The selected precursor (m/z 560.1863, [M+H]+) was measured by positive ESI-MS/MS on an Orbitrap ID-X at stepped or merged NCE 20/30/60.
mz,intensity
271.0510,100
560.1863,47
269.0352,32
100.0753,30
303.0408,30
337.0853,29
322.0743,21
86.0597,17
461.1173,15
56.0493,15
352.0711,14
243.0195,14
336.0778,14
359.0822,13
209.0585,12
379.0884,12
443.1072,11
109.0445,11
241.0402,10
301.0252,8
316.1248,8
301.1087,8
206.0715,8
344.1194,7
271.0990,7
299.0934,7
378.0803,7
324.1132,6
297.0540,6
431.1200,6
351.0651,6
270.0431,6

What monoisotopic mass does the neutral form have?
559.1786
Write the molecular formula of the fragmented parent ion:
C30H28ClFN5O3+
To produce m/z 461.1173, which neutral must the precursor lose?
C5H9NO
Which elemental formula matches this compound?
C30H27ClFN5O3
Which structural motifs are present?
secondary amine; aniline nitrogen; benzene ring; morpholine; pyrimidine; aryl fluoride; aryl chloride
Inferred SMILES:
CC#CC(=NOCC1COCCN1)c1ccc2ncnc(Nc3ccc(OCc4cccc(F)c4)c(Cl)c3)c2c1
Identify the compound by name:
Epertinib
